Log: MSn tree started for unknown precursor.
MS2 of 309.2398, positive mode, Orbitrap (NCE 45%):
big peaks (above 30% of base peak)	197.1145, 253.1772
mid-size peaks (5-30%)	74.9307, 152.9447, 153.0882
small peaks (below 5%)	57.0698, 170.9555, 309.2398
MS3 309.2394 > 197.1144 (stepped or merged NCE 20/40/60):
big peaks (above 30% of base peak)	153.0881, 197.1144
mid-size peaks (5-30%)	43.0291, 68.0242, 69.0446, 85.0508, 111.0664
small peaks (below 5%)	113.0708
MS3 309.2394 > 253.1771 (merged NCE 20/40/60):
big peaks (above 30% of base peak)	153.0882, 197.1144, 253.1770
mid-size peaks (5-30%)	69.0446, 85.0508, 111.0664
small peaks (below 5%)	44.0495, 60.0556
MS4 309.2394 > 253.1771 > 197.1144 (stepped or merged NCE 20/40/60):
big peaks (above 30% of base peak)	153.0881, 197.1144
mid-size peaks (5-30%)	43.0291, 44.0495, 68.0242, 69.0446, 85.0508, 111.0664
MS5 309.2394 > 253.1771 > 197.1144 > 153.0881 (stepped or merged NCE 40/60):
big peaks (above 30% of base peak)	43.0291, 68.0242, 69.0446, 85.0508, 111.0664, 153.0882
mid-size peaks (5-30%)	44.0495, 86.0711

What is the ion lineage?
C15H29N6O+ -(C8H16)-> C7H13N6O+
C15H29N6O+ -(C4H8)-> C11H21N6O+ -(C4H8)-> C7H13N6O+ -(C2H4O)-> C5H9N6+
adduct: [M+H]+
formula: C15H28N6O
name: N~2~-(sec-butyl)-N~4~-(tert-butyl)-6-(4-morpholinyl)-1,3,5-triazine-2,4-diamine
smiles: CCC(C)Nc1nc(NC(C)(C)C)nc(N2CCOCC2)n1
